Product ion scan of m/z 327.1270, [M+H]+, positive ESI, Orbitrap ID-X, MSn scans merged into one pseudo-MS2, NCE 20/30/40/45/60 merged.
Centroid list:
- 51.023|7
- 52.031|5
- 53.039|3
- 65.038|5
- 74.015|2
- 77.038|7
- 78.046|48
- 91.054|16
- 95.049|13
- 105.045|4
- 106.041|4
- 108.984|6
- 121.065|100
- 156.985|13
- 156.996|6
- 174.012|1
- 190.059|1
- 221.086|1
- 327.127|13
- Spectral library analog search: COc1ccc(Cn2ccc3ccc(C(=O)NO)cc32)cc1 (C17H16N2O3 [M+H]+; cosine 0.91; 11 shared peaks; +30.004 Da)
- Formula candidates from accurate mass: C17H18N4OS (-1.3 ppm), C17H24ClO2P (-1.6 ppm), C13H21ClF2N2O3 (-3.5 ppm), C11H20ClF5N2O (+4.0 ppm), C14H19FN4O2S (-4.8 ppm); 26 CHNOPSFCl formulas within 5 ppm
- Neutral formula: C17H18N4OS
- m/z 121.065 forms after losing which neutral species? C9H10N4S
- Which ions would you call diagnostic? 121.065 = methoxybenzyl; 91.054 = benzyl/tropylium; 77.038 = phenyl
- SMILES: COc1ccc(CSc2ccc(-n3nc(C)cc3C)nn2)cc1
